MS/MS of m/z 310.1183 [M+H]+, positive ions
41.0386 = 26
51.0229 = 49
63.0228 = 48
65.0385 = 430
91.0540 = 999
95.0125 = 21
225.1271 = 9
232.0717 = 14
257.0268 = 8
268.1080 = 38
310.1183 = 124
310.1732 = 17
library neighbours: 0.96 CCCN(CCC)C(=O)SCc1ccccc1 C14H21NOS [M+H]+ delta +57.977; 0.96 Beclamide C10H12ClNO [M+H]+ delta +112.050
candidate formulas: C9H16F5N3O3 (-0.5 ppm), C17H15N3O3 (-1.0 ppm), C12H16ClN7O (+1.7 ppm), C11H16N7O2P (+2.3 ppm), C12H24ClN3S2 (+3.3 ppm); 21 CHNOPSFCl formulas within 5 ppm
formula: C17H15N3O3
rdbe: 12
smiles: c1(-c2nc(C3CC(=O)N(Cc4ccccc4)C3)no2)ccco1
instrument: Orbitrap ID-X, MSn scans merged into one pseudo-MS2
collision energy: NCE 20/30/40/60 merged
